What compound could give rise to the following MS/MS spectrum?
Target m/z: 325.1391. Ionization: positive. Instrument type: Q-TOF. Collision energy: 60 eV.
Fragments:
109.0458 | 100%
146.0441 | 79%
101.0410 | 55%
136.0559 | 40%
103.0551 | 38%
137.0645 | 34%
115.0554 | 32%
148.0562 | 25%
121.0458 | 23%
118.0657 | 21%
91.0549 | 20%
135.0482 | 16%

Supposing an [M+H]+ ion, M works out to 325.1391 - 1.0073 = 324.1318 Da.
Taking C16H21FN2O2S from the 50 candidates at 10 ppm (+3.2 ppm error, RDBE 7).
Fragment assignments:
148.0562 C9H7FN+, loss of C7H15NO2S
136.0559 C8H7FN+, loss of C8H15NO2S
121.0458 C8H6F+, loss of C8H16N2O2S
109.0458 C7H6F+, loss of C9H16N2O2S; fluorobenzyl
101.0410 C5H9S+, loss of C11H13FN2O2
Conclusion: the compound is O=C(NC1CCSCC1)N1CCOC(c2cccc(F)c2)C1, formula C16H21FN2O2S.
